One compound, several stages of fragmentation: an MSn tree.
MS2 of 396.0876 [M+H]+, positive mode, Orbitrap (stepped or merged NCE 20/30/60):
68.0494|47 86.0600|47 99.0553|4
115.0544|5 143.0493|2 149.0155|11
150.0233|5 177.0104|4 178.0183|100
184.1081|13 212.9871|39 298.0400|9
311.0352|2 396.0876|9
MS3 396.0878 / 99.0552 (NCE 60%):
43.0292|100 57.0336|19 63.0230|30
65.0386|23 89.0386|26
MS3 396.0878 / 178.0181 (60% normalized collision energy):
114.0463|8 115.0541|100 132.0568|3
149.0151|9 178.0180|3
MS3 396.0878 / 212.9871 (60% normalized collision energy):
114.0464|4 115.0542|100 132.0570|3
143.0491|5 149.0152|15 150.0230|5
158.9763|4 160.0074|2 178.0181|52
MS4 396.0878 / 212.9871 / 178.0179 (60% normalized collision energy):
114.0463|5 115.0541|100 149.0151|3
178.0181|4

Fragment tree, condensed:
C18H20Cl2N3O3+, minus C14H13Cl2NO2 gives C4H7N2O+
C18H20Cl2N3O3+, minus C8H13N3O2 gives C10H7Cl2O+, minus Cl gives C10H7ClO+
Predicted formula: C18H19Cl2N3O3
Any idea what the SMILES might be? CCc1nnc(C2CC(O)CN2C(=O)C2CC2c2ccc(Cl)cc2Cl)o1
